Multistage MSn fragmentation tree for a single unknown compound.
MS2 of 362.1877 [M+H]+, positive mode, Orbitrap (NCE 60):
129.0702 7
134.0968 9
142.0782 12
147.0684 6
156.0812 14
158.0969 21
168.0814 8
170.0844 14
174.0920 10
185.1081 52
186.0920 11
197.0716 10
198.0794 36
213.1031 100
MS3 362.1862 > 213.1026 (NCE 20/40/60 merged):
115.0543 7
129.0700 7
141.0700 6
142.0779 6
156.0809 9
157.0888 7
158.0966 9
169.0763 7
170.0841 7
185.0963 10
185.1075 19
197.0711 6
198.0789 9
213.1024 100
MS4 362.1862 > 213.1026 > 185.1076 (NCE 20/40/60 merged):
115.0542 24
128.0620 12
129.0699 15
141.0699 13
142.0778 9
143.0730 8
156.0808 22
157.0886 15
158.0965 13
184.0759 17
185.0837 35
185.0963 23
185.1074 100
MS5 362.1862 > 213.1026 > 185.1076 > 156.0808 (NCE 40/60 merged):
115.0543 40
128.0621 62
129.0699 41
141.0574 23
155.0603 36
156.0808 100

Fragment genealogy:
C22H24N3O2+ -(C9H11NO)-> C13H13N2O+ -(CO)-> C12H13N2+ -(CH3N)-> C11H10N+
Molecular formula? C22H23N3O2. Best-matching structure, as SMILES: CCN(C(=O)Cn1nc(-c2ccc(C)c(C)c2)ccc1=O)c1ccccc1.
